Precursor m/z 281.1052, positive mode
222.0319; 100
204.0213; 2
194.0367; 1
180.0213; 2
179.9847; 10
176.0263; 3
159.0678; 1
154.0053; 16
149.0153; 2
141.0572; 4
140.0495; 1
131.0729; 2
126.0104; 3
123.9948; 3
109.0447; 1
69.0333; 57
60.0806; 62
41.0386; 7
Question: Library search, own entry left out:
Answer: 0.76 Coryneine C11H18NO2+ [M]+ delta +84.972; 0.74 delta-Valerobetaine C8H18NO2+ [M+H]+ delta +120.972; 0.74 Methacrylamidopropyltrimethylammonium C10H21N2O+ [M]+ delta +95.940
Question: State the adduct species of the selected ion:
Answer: [M+H]+
Question: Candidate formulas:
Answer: C14H17ClN2O2 (+0.2 ppm), C11H20O6S (-0.5 ppm), C10H18FN2O4P (-3.2 ppm), C12H21FO2S2 (+4.4 ppm); 14 CHNOPSFCl formulas within 5 ppm
Question: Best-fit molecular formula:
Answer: C14H17ClN2O2
Question: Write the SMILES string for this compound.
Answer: CC(C)NC(=O)c1ccc(Cl)cc1NC(=O)C1CC1
Question: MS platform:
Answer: Orbitrap ID-X
Question: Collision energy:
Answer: NCE 15/20/60 merged
